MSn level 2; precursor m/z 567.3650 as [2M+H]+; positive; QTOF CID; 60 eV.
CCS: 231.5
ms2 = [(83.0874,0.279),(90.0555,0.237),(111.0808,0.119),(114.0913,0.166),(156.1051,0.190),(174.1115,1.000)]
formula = C15H25NO4
fragments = 174.1115 C8H16NO3+; 114.0913 C6H12NO+; 111.0808 C7H11O+; 90.0555 C3H8NO2+; 83.0874 C6H11+
smiles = O=C(O)CCN(C(=O)CC1CCCC1)C1CCOCC1
